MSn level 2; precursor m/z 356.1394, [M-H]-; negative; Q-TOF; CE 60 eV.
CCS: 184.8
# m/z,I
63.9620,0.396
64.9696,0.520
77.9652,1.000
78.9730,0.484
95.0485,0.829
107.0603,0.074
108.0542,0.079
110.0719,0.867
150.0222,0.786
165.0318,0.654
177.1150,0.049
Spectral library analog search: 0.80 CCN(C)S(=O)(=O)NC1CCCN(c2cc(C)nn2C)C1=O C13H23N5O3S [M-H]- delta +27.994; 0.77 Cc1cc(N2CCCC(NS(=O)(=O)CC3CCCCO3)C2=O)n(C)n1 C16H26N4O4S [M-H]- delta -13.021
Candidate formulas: C14H23N5O4S (-1.1 ppm), C14H21ClFN7O (-3.7 ppm), C13H28ClN3O4S (-6.2 ppm); 66 CHNOPSFCl formulas within 10 ppm
Formula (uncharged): C14H23N5O4S
How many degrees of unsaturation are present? 6
Assigned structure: Cc1cc(N2CCCC(NS(=O)(=O)N3CCOCC3)C2=O)n(C)n1
